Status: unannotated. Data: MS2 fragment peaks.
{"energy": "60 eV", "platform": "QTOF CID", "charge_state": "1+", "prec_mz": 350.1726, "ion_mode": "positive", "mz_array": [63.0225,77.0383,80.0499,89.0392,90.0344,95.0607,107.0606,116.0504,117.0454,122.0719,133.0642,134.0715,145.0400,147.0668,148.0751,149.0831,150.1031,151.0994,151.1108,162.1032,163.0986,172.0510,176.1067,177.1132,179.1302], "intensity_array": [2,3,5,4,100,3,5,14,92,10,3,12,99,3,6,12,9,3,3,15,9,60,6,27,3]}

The [M+H]+ assignment implies a neutral mass of 350.1726 - 1.0073 = 349.1653 Da.
Taking C18H19N7O from the 51 candidates at 10 ppm (+0.6 ppm error, RDBE 13).
Fragment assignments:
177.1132 C9H13N4+, loss of C9H7N3O
172.0510 C9H6N3O+, loss of C9H14N4
162.1032 C9H12N3+, loss of C9H8N4O
149.0831 C7H9N4+, loss of C11H11N3O
145.0400 C8H5N2O+, loss of C10H15N5
134.0715 C7H8N3+, loss of C11H12N4O
117.0454 C7H5N2+, loss of C11H15N5O
116.0504 C8H6N+, loss of C10H14N6O
90.0344 C6H4N+, loss of C12H16N6O
Output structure CCNc1cc2c(nn1)CCN(C(=O)c1ccc(-n3cnnc3)cc1)C2, formula C18H19N7O.
